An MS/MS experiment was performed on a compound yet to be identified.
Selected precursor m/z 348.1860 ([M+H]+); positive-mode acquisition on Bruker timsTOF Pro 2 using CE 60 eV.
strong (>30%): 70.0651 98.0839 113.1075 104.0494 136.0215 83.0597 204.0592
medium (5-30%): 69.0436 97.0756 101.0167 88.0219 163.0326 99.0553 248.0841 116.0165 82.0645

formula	C17H25N5OS
smiles	CN1CCN(CC(O)CN(C)c2nc(-c3ccccc3)ns2)CC1
name	1-[methyl(3-phenyl-1,2,4-thiadiazol-5-yl)amino]-3-(4-methylpiperazin-1-yl)propan-2-ol
